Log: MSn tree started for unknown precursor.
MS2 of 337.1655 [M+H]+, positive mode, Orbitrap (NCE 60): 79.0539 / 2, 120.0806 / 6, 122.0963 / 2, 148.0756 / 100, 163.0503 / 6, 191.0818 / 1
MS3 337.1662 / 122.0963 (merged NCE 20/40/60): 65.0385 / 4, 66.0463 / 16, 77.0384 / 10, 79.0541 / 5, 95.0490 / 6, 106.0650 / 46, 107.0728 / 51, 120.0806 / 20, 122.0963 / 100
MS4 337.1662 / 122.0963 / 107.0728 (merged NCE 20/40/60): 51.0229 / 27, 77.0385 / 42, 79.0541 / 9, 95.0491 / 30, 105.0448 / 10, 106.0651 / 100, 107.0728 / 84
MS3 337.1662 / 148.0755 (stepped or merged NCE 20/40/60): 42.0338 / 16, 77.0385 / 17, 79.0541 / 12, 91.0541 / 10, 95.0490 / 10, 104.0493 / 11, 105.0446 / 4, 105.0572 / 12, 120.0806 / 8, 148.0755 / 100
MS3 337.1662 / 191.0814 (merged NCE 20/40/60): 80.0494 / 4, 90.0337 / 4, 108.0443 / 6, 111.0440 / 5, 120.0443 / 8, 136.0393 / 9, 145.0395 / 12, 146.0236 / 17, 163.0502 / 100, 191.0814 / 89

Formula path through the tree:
C19H21N4O2+, minus C11H9N3O2 gives C8H12N+, minus CH3 gives C7H9N+
C19H21N4O2+, minus C10H11N3O gives C9H10NO+
1. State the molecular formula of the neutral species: C19H20N4O2
2. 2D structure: CCn1cnc2cc(NC(=O)c3ccc(N(C)C)cc3)ccc2c1=O
